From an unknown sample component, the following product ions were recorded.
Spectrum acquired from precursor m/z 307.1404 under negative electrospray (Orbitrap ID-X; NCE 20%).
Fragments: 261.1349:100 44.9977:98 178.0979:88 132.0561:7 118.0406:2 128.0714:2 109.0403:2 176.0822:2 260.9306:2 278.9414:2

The [M+HCOO]- assignment implies a neutral mass of 307.1404 - 44.9982 = 262.1422 Da.
At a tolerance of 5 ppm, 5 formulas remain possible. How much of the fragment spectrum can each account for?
C8H19ClN8 +0.3 ppm, 33%
C13H26OS2 -1.2 ppm, 65%
C12H22O6 +2.1 ppm, 32%
C13H18N4O2 -3.0 ppm, 99%
m/z 178.0979 cannot arise from C13H26OS2, but from C13H18N4O2 it is readily C9H12N3O-.
Highest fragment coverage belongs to C13H18N4O2, which deviates by -3.0 ppm and has RDBE 7.
Here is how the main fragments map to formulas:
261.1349 C13H17N4O2-, loss of formic acid from the adduct (CH2O2)
178.0979 C9H12N3O-, loss of C5H7NO3
132.0561 C7H6N3-, loss of C7H13NO4
Rough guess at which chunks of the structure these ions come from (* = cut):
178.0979 *Nc1cccnc1N1CCOCC1
The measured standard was 3-cyclopropyl-1-[2-(morpholin-4-yl)pyridin-3-yl]urea (C13H18N4O2), SMILES O=C(Nc1cccnc1N1CCOCC1)NC1CC1.
